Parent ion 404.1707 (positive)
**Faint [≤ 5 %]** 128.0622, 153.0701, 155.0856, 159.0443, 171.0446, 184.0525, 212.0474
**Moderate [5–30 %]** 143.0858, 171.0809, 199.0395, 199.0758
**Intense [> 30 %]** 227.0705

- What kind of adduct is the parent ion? [M+NH4]+
- Determine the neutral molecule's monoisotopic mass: 386.1366
- Which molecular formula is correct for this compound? C21H22O7
- Major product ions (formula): 227.0705 C14H11O3+, 199.0758 C13H11O2+, 199.0395 C12H7O3+, 171.0809 C12H11O+, 171.0446 C11H7O2+
- Compound: DL-Praeruptorin A
- Elucidated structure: CC=C(C)C(=O)OC1C(OC(C)=O)c2c(ccc3ccc(=O)oc23)OC1(C)C
- MS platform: Orbitrap ID-X
- CE: NCE 15/20/60 merged
